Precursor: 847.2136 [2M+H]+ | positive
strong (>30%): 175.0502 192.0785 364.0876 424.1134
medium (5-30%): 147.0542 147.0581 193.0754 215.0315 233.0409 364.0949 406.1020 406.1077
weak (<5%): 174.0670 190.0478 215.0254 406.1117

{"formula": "C19H16F3N3O5", "fragments": "215.0315 C10H6F3O2+; 190.0478 C8H7F3NO+; 175.0502 C9H7N2O2+", "smiles": "O=C(O)CC(NC(=O)Cn1c(=O)[nH]c2ccccc21)c1ccc(OC(F)(F)F)cc1", "instrument": "Bruker timsTOF Pro 2", "collision_energy": "40 eV", "ccs": "277.6"}
